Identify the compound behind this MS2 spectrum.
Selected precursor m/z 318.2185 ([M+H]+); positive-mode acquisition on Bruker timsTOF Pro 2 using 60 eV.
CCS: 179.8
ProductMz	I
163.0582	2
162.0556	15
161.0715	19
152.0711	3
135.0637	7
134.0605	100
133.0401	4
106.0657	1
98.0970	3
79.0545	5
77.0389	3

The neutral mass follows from [M+H]+ as 318.2185 - 1.0073 = 317.2112 Da.
Within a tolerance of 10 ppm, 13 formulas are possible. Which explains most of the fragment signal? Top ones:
C11H27N9S +0.7 ppm, 8%
C18H27N3O2 +2.8 ppm, 95%
C23H27N -9.9 ppm, 8%
With C18H27N3O2, the peak at m/z 134.0605 becomes C8H8NO+; with C23H27N it stays unassigned.
Final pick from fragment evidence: C18H27N3O2, at +2.8 ppm, RDBE 7.
Subformula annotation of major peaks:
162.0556 C9H8NO2+, loss of C9H20N2
161.0715 C9H9N2O+, loss of C9H19NO
134.0605 C8H8NO+, loss of C10H20N2O
133.0401 C7H5N2O+, loss of C11H23NO
98.0970 C6H12N+, loss of C12H16N2O2
79.0545 C6H7+, loss of C12H21N3O2
Q: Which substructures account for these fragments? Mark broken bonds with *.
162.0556 *C(=O)c1cc2c(cn1)OCCC2
134.0605 *c1cc2c(cn1)OCCC2
98.0970 *CN1CCCCC1
Formula C18H27N3O2 - structure CC(CNC(=O)c1cc2c(cn1)OCCC2)CN1CCCCC1.
